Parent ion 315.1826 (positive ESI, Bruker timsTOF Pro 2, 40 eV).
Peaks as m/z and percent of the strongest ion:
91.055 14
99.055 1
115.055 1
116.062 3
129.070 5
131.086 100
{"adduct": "[M+H]+", "formula": "C17H22N4O2", "smiles": "Cc1noc(CCNC(=O)N(C)C2CCc3ccccc3C2)n1", "name": "1-methyl-3-[2-(3-methyl-1,2,4-oxadiazol-5-yl)ethyl]-1-(1,2,3,4-tetrahydronaphthalen-2-yl)urea"}
